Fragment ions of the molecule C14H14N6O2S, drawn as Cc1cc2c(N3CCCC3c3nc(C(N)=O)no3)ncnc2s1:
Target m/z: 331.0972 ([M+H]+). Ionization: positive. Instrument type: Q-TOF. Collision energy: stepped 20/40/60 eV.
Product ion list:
70.065 4 C4H8N+
149.017 20 C7H5N2S+
150.025 10 C7H6N2S+
164.041 19
190.044 21 C9H8N3S+
191.049 18
201.048 4 C11H9N2S+
203.051 4
218.075 100 C11H12N3S+
220.073 6
288.092 38 C13H14N5OS+
331.098 30 C14H15N6O2S+
CCS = 175.2
